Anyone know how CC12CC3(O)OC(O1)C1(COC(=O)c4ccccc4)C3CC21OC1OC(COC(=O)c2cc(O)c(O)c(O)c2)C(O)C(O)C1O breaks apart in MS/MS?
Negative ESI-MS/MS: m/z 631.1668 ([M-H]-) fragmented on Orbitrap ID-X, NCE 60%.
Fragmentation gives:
71.0132 4 C3H3O2-
107.0132 4 C6H3O2-
121.0288 32 C7H5O2-
123.0081 17 C6H3O3-
124.0159 20 C6H4O3-
125.0236 43 C6H5O3-
141.0185 4 C6H5O4-
149.0599 6 C9H9O2-
151.0028 14 C7H3O4-
168.0055 10 C7H4O5-
169.0133 100 C7H5O5-
177.0547 8 C10H9O3-
211.0238 23 C9H7O6-
271.0450 6 C11H11O8-
273.0391 4
313.0554 11 C13H13O9-
